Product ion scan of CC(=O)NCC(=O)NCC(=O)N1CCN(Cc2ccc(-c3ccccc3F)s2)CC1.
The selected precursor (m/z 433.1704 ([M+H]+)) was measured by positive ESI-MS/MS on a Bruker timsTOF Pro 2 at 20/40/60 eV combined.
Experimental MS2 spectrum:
191.033=1.00
193.030=0.06
Ion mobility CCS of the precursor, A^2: 197.6
